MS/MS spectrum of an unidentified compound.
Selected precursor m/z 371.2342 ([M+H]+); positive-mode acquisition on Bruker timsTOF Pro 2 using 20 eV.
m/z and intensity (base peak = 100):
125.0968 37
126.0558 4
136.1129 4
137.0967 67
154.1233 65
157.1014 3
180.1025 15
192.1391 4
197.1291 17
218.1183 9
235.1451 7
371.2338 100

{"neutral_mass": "370.2256", "formula": "C22H30N2O3", "rdbe": "9", "groups": "urea, benzene ring", "smiles": "c1ccccc1C1(CNC(=O)N2CC3(CCCO3)C2C2CC2)CCOCC1"}
